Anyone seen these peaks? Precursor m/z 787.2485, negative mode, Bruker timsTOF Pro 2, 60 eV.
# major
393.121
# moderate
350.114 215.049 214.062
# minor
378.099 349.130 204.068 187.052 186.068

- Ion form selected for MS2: [2M-H]-
- What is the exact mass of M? 394.1277
- Which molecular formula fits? C20H18N4O5
- Top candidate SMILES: c1cc(N2CC(C(=O)Nc3ccc(-c4noc(=O)[nH]4)cc3)CC2=O)ccc1OC
- Name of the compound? 1-(4-methoxyphenyl)-5-oxo-N-[4-(5-oxo-4,5-dihydro-1,2,4-oxadiazol-3-yl)phenyl]pyrrolidine-3-carboxamide
